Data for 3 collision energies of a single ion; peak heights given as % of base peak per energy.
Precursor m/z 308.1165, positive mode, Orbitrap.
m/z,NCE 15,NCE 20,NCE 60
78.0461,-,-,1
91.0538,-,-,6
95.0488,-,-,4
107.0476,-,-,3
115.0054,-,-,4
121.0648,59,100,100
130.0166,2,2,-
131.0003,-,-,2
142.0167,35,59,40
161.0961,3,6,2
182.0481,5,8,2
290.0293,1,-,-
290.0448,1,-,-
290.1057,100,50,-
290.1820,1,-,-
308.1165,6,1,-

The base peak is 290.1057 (C15H17ClN3O+) when the collision energy is low and 121.0648 (C8H9O+) when it is high.
ADDUCT: [M+H]+
FORMULA: C15H18ClN3O2
SMILES: COc1ccc(CC(C)(O)CNc2ncc(Cl)cn2)cc1
